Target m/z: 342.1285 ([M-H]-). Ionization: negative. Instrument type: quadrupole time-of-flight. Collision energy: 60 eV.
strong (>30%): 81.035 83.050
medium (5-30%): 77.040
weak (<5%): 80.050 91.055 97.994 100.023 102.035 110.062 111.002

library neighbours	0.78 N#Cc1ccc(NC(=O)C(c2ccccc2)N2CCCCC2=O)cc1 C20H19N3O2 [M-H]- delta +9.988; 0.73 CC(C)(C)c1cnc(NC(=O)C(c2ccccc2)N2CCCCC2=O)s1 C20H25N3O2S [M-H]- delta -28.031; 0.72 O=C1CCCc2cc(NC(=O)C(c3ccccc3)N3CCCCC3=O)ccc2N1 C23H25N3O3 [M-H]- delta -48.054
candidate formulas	C26H17N (-0.9 ppm), C18H21N3O2S (+1.0 ppm), C15H25ClF3NS (+2.7 ppm), C12H23F2N3O4S (-5.7 ppm), C7H18F5N7O3 (-9.8 ppm); 59 CHNOPSFCl formulas within 10 ppm
formula	C18H21N3O2S
fragments	83.050 C5H7O-, 81.035 C5H5O-, 77.040 C6H5-
smiles	CCc1ncsc1NC(=O)C(c1ccccc1)N1CCCCC1=O
